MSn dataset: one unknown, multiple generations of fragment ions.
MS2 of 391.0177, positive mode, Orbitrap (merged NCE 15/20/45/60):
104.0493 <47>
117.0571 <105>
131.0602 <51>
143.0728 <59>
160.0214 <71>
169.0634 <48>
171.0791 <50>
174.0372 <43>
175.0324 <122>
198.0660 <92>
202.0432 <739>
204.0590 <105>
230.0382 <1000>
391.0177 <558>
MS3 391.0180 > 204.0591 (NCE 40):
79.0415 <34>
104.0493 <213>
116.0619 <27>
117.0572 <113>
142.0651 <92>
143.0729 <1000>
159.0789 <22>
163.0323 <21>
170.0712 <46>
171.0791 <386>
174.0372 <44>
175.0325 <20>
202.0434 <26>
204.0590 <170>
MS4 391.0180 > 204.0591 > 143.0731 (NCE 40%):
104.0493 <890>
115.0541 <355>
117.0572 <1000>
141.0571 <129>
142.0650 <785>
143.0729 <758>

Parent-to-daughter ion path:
C17H13Cl2N4OS+ -(C7H3Cl2NO)-> C10H10N3S+
Adduct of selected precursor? [M+H]+. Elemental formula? C17H12Cl2N4OS. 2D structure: Clc1ccc(Cl)c(NC(=O)CSc2ccc(-c3cccnc3)nn2)c1.
